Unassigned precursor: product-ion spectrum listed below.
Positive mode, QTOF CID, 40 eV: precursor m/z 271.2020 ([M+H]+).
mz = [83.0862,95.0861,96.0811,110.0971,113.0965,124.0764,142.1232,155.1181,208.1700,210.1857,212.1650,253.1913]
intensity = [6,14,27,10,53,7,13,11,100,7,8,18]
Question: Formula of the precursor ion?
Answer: C14H27N2O3+
Question: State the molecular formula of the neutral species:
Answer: C14H26N2O3
Question: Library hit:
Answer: 2-{3-hydroxy-1-[2-(oxan-4-yl)ethyl]piperidin-3-yl}acetamide
Question: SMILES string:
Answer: NC(=O)CC1(O)CCCN(CCC2CCOCC2)C1
